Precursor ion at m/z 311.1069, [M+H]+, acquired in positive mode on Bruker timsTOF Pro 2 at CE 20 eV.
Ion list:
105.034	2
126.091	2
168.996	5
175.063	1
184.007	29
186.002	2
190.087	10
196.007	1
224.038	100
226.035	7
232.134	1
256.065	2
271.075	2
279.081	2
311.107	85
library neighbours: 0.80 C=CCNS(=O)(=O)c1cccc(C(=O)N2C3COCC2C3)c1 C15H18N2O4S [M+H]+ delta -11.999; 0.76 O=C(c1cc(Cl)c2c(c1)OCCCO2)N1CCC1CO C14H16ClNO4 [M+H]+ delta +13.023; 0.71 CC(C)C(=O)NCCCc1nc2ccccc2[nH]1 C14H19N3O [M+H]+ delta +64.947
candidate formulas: C14H15F5O2 (+1.3 ppm), C14H18N2O4S (+2.9 ppm), C11H17ClF2N4O2 (-3.8 ppm), C11H22N2O4S2 (-8.0 ppm), C11H14N6O5 (-9.5 ppm); 55 CHNOPSFCl formulas within 10 ppm
formula: C14H18N2O4S
precursor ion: C14H19N2O4S+
fragments: 224.038 C10H10NO3S+, 190.087 C11H12NO2+, 184.007 C7H6NO3S+
rdbe: 7
groups: amide, methoxy, sulfonamide, benzene ring
smiles: C=CCNS(=O)(=O)c1cccc(C(=O)N2CC(OC)C2)c1
